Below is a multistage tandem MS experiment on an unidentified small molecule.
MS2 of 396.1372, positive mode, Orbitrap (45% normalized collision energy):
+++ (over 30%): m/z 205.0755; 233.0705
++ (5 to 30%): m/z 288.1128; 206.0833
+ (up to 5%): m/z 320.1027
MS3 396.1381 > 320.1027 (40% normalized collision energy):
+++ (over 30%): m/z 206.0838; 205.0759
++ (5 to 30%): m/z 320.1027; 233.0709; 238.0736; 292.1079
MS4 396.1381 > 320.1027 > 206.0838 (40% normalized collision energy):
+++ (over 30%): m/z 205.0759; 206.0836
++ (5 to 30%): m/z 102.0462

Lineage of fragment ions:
C21H22N3O3S+ -(C3H8S)-> C18H14N3O3+ -(C4H4NO3)-> C14H10N2+
1. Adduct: [M+H]+
2. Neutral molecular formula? C21H21N3O3S
3. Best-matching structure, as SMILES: C(CCSC)(NC(=O)c1cc(-c2ccccn2)nc2ccccc12)C(=O)OC
